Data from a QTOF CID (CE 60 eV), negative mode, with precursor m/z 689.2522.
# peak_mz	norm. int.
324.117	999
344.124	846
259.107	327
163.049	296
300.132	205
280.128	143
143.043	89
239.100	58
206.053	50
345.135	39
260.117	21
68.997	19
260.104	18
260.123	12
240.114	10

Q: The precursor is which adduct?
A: [2M-H]-
Q: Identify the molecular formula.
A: C15H18F3N3O3
Q: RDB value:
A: 7
Q: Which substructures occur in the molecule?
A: carboxylic acid; amide; piperidine; pyrazole; trifluoromethyl
Q: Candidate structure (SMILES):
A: FC(F)(F)Cn1cc(C(=O)N2CCC3(CC2)CC3C(=O)O)c(C)n1
